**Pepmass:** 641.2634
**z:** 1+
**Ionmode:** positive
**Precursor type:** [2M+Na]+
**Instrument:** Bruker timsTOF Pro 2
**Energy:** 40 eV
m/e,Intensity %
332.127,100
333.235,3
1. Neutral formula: C16H20FNO4
2. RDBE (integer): 7
